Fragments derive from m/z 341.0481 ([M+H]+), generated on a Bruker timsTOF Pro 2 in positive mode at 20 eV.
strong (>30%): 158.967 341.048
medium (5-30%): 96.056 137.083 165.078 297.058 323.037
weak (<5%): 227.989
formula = C13H13ClN4O3S
fragments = 323.037 C13H12ClN4O2S+, 297.058 C12H14ClN4OS+, 158.967 C6H4ClOS+
smiles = Clc1c(C)csc1C(=O)N1Cc2nnc(C)n2CC1C(=O)O
